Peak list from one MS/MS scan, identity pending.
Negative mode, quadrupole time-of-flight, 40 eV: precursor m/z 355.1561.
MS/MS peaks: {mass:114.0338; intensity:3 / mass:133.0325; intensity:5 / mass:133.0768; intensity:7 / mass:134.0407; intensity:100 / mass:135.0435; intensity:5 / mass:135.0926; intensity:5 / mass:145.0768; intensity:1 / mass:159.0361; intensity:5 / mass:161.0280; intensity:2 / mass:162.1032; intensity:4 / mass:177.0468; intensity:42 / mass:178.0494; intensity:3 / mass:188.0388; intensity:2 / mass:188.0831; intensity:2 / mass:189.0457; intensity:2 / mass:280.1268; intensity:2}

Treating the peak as [M-H]- leaves a neutral of 355.1561 + 1.0073 = 356.1634 Da.
Accurate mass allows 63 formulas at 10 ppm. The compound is C19H21FN4O2 (-4.1 ppm, 11 rings plus double bonds).
Annotated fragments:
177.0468 C9H6FN2O-, loss of C10H14N2O
162.1032 C9H12N3-, loss of C10H8FNO2
159.0361 C9H4FN2-, loss of C10H16N2O2
135.0926 C8H11N2-, loss of C11H9FN2O2
134.0407 C8H5FN-, loss of C11H15N3O2
133.0768 C8H9N2-, loss of C11H11FN2O2
133.0325 C8H4FN-, loss of C11H16N3O2
Structural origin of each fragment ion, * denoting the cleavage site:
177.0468 *N(*)C(=O)c1cc2c(F)cccc2[nH]1
162.1032 *C1CC(c2nc(C)c(C)[nH]2)N(*)C1
134.0407 *c1cc2c(F)cccc2[nH]1
133.0325 *c1cc2c(F)cccc2[nH]1
It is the C19H21FN4O2 compound drawn as COC1CC(c2nc(C)c(C)[nH]2)N(C(=O)c2cc3c(F)cccc3[nH]2)C1.
